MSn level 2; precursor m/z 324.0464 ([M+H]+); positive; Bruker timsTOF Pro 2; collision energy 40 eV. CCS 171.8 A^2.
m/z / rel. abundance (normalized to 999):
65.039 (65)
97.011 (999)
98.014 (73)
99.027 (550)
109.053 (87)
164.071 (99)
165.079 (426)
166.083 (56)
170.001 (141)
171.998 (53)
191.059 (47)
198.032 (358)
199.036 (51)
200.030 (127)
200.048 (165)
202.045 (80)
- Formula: C15H14ClNO3S
- Suggested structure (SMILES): O=C(Cc1cccs1)Nc1cc2c(cc1Cl)OCCCO2
